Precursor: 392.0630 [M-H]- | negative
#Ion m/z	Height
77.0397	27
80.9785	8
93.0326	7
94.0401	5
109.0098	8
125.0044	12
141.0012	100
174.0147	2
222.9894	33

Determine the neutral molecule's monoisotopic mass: 393.0705
What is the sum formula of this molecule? C18H19NO5S2
Which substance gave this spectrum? rac-(2R,3R)-1-[5-(benzenesulfonyl)thiophene-2-carbonyl]-2-methylpiperidine-3-carboxylic acid
What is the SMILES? CC1C(C(=O)O)CCCN1C(=O)c1ccc(S(=O)(=O)c2ccccc2)s1
MS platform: Bruker timsTOF Pro 2
CE: 60 eV
CCS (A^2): 193.6
